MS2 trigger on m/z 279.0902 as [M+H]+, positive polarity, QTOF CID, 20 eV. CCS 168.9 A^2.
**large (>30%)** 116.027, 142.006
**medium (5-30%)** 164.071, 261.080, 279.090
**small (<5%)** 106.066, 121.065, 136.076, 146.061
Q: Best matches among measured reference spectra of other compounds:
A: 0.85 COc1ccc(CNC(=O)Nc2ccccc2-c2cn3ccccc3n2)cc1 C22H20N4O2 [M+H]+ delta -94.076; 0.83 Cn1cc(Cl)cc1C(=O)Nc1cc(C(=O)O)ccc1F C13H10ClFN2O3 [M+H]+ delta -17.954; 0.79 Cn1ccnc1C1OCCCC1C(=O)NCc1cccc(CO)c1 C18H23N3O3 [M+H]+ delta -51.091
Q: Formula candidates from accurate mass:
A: C6H17Cl2FN6O (+1.5 ppm), C14H15ClN2O2 (+2.6 ppm), C9H15ClF4N2O (+7.3 ppm), C7H12ClFN8O (+8.1 ppm); 39 CHNOPSFCl formulas within 10 ppm
Q: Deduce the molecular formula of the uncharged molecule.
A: C14H15ClN2O2
Q: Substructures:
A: amide; alcohol; benzene ring; aryl chloride
Q: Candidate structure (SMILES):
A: Cn1cc(Cl)cc1C(=O)Nc1ccc(CCO)cc1
